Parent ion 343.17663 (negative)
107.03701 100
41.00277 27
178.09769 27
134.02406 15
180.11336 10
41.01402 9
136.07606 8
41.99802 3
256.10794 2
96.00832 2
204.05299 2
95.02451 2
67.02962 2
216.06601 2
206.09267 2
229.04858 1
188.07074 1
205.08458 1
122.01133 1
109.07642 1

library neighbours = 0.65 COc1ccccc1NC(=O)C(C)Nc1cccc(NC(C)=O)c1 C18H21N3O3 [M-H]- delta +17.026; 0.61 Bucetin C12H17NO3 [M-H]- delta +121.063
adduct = [M-H]-
formula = C18H24N4O3
fragments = 180.11336 C9H14N3O-; 178.09769 C9H12N3O-; 134.02406 C7H4NO2-; 41.01402 CHN2-; 41.00277 C2HO-
groups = amide, lactam, guanidine, benzene ring, piperidine
smiles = CCOc1ccc(NC(=O)C2CC(=O)NC(N3CCCCC3)=N2)cc1
instrument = Orbitrap ID-X
collision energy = NCE 60%
